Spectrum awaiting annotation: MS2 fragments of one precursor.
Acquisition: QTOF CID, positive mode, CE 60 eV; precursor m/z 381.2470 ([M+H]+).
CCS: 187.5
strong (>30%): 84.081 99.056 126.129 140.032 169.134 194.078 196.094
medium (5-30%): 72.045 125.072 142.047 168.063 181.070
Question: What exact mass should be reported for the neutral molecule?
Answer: 380.2388
Question: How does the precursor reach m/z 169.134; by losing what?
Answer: C11H14F2N2
Question: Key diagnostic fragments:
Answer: 84.081 = tetrahydropyridinium (piperidine type)
Question: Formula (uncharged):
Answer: C20H30F2N4O
Question: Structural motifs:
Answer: tertiary amine, aniline nitrogen, urea, benzene ring, piperidine, pyrrolidine, aryl fluoride
Question: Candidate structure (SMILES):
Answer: C1CN(CCNC(=O)NCC2CCN(c3ccc(F)c(F)c3)C2)CCC1C
